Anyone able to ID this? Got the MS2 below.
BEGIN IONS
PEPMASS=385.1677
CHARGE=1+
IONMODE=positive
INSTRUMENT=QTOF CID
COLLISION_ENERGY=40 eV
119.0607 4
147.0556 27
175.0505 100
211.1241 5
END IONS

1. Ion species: [M+H]+
2. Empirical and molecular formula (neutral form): C20H21FN4O3
3. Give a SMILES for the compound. COc1cc(F)ccc1N1CCN(C(=O)c2ccc3[nH]c(=O)n(C)c3c2)CC1
